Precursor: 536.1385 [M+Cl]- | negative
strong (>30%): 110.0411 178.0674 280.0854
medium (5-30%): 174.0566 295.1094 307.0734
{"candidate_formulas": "C14H28ClN9O9 (-1.5 ppm), C28H24FN3O5 (-1.8 ppm), C32H24FN3S (+3.2 ppm), C29H20FN7O (-4.5 ppm); 180 CHNOPSFCl formulas within 5 ppm", "formula": "C28H24FN3O5", "fragments": "295.1094 C17H15N2O3-; 178.0674 C10H9FNO-; 110.0411 C6H5FN-", "name": "Cabozantinib", "smiles": "COc1cc2nccc(Oc3ccc(NC(=O)C4(C(=O)Nc5ccc(F)cc5)CC4)cc3)c2cc1OC", "instrument": "Orbitrap ID-X", "collision_energy": "NCE 60%"}
